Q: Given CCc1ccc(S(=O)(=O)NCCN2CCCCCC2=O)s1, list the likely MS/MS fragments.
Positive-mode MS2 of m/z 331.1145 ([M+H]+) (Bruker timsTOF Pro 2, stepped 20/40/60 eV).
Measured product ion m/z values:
strong (>30%): 139.1242 [C8H15N2+] 140.1095 [C8H14NO+]
medium (5-30%): 219.0811 [C8H15N2O3S+] 331.1161 [C14H23N2O3S2+]
weak (<5%): 112.1130 [C7H14N+]
Ion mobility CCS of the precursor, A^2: 175.1
